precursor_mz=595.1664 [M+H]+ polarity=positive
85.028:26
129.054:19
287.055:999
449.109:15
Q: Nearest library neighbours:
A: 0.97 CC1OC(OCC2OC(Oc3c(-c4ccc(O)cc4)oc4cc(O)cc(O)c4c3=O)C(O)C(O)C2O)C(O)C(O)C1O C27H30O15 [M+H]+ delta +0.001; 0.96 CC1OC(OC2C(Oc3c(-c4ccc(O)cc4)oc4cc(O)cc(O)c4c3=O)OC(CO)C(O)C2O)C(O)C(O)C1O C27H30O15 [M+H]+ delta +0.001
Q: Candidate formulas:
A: C27H30O15 (+1.1 ppm), C30H26ClF3N6S (+1.8 ppm), C21H32ClFN8O5S2 (-3.1 ppm); 448 CHNOPSFCl formulas within 5 ppm
Q: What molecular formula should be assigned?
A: C27H30O15
Q: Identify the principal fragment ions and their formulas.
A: 287.055 C15H11O6+
Q: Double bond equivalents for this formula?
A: 13
Q: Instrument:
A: Orbitrap ID-X
Q: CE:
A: 20% (normalized)
